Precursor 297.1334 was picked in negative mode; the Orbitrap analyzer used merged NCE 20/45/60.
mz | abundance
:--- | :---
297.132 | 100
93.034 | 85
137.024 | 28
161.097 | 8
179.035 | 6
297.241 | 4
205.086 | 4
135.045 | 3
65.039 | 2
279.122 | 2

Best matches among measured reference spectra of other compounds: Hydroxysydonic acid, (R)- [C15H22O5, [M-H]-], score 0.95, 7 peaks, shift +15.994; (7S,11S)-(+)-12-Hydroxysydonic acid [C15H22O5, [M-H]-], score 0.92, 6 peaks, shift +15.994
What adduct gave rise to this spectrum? [M-H]-
Neutral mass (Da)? 298.1416
Q: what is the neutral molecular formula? C15H22O6
Predicted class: Lipids and lipid-like molecules > Prenol lipids > Sesquiterpenoids
Which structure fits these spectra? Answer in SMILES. CC(O)(CO)CCCC(C)(O)c1ccc(C(=O)O)cc1O
Proper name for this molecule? 3-hydroxy-4-(2,6,7-trihydroxy-6-methylheptan-2-yl)benzoic acid
